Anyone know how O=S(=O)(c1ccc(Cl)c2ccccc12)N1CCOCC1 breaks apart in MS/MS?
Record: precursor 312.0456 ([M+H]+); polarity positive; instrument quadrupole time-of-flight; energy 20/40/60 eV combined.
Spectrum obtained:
#mass|I(rel)
86.060|15
125.039|4
126.047|55
149.016|11
161.016|100
177.011|17
189.022|9
224.978|42
312.046|10
